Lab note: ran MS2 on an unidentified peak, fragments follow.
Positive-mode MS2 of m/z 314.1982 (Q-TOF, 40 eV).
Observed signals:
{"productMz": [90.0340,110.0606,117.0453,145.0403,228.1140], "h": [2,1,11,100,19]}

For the [M+H]+ case the neutral comes to 314.1982 - 1.0073 = 313.1909 Da.
Note: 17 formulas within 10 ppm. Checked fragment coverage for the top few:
C9H25ClFN9 +1.2 ppm, 90%
C14H24FN5O2 -1.5 ppm, 92%
C17H23N5O +2.1 ppm, 100%
C15H28N3O2P -3.2 ppm, 16%
C12H23F4N5 +6.3 ppm, 90%
Taking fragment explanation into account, C17H23N5O ranks highest (+2.1 ppm; RDBE 9).
Main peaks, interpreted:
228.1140 C13H14N3O+, loss of C4H10N2
145.0403 C8H5N2O+, loss of C9H19N3
117.0453 C7H5N2+, loss of C10H19N3O
Annotated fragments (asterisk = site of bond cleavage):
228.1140 *C1CCCN(C(=O)c2cccc3[nH]ncc23)C1
145.0403 *C(=O)c1cccc2[nH]ncc12
117.0453 *c1cccc2[nH]ncc12
Structure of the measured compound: 4-[3-(piperazin-1-yl)piperidine-1-carbonyl]-1H-indazole, C17H23N5O, O=C(c1cccc2[nH]ncc12)N1CCCC(N2CCNCC2)C1.
